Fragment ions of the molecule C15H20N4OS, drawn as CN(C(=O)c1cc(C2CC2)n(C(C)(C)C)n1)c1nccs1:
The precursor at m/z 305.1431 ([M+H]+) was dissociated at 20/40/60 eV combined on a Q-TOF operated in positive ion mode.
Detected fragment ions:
MAJOR (over 30%): 249.0810 [C11H13N4OS+], 135.0561 [C7H7N2O+], 115.0330 [C4H7N2S+]
MODERATE (5 to 30%): 305.1441 [C15H21N4OS+], 191.1189 [C11H15N2O+], 77.0391
MINOR (up to 5%): 148.0874 [C8H10N3+], 100.0094 [C3H4N2S+]
